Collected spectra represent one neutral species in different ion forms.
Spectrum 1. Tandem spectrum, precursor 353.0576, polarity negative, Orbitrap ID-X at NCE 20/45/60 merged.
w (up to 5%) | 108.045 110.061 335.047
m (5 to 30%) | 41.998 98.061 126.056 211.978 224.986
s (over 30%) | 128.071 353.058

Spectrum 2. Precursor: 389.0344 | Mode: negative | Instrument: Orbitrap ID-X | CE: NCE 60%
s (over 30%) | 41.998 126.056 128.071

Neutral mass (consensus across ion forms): 354.0649 from 353.0576 as [M-H]-, 354.0650 from 389.0344 as [M+Cl]-
Formula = C15H16Cl2N4O2
Fragments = from the [M+Cl]- precursor, 126.056 C6H8NO2-, 41.998 CNO-
Smiles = NC(=O)C1(CNc2cnc3cc(Cl)c(Cl)cc3n2)CCOCC1
